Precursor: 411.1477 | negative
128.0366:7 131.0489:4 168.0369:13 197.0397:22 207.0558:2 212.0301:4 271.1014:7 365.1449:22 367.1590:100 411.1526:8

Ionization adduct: [M+HCOO]-. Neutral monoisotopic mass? 366.1503. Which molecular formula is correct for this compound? C17H20F2N4O3. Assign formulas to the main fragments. 367.1590 C17H21F2N4O3-; 365.1449 C17H19F2N4O3-; 271.1014 C11H13F2N4O2-; 168.0369 C7H4F2N3-. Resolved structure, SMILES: CC1CN(C(=O)c2ccc3nnc(C(F)F)n3c2)CC2(CCOCC2)O1. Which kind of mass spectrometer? Bruker timsTOF Pro 2. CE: stepped 20/40/60 eV. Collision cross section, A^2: 190.6.
